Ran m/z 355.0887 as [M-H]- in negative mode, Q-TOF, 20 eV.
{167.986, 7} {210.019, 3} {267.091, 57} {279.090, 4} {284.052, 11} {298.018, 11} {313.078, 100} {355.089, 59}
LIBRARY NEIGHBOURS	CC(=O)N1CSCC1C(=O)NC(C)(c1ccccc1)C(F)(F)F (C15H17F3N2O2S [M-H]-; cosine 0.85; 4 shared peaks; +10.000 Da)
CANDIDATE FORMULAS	C16H21ClN2O3S (-0.5 ppm), C13H19ClF2N2O5 (+2.6 ppm), C11H18F6N2O2S (-9.4 ppm), C10H18F5N2O4P (+9.9 ppm); 114 CHNOPSFCl formulas within 10 ppm
FORMULA	C16H21ClN2O3S
FRAGMENTS	313.078 C14H18ClN2O2S-; 298.018 C12H11ClN2O3S-; 284.052 C13H15ClNO2S-; 267.091 C13H16ClN2O2-; 167.986 C7H3ClNO2-
GROUPS	amide, thioether, benzene ring, aryl chloride
NAME	3-acetyl-N-[3-chloro-4-(2-methylpropoxy)phenyl]-1,3-thiazolidine-4-carboxamide
SMILES	C1(C(=O)Nc2ccc(OCC(C)C)c(Cl)c2)CSCN1C(C)=O
